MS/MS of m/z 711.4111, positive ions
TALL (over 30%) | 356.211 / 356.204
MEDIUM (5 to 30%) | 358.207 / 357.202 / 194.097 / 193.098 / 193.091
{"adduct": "[2M+H]+", "formula": "C19H25N5O2", "groups": "amide; pyridine; piperazine; pyrazole", "smiles": "c1cncc(N2CCN(C(=O)c3nn(C)c4c3CC(C)OC4C)CC2)c1", "instrument": "Bruker timsTOF Pro 2", "collision_energy": "40 eV", "ccs": "274.3"}
